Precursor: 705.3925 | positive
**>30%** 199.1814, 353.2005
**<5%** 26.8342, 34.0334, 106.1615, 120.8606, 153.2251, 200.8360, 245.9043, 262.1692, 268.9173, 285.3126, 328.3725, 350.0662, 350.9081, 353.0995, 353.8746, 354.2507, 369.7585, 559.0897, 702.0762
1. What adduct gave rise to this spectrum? [2M+H]+
2. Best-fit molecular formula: C17H28N4O2S
3. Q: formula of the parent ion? C34H57N8O4S2+
4. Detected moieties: amide; urea; piperidine; thiazole
5. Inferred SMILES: CCC(CC)C(=O)N1CCC(NC(=O)Nc2nc(C)c(C)s2)CC1
6. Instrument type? Bruker timsTOF Pro 2
7. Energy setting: 20 eV
8. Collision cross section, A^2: 280.9
